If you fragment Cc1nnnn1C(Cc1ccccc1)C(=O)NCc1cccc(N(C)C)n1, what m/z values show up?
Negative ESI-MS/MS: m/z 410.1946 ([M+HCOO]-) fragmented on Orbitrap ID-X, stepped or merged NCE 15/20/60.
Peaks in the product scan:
msms = [(42.009, 7), (44.998, 14), (83.036, 100, "C2H3N4-"), (364.189, 11, "C19H22N7O-")]
